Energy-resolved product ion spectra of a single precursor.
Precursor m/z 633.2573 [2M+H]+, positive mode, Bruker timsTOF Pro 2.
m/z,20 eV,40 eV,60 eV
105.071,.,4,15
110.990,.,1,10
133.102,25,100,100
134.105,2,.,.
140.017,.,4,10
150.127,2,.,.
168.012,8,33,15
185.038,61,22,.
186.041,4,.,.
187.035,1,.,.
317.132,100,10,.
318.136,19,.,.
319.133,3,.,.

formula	C17H20N2O2S
smiles	CCc1ccc(C(C)NC(=O)CNC(=O)c2cccs2)cc1
